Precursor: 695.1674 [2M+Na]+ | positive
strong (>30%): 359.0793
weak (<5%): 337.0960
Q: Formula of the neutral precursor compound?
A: C14H16N4O4S
Q: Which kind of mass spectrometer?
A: Bruker timsTOF Pro 2
Q: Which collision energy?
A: 40 eV
Q: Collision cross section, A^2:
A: 246.6
